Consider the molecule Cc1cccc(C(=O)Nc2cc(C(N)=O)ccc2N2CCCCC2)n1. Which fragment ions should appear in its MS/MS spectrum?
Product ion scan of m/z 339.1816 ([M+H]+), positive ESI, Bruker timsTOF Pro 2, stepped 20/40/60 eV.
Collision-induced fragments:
strong (>30%): 92.0500 339.1834
medium (5-30%): 106.0656 122.0605 218.1295 321.1716 322.1580
weak (<5%): 94.0657 120.0450 138.0556 173.1081 175.1235 202.1347 214.0982 278.1657 304.1450
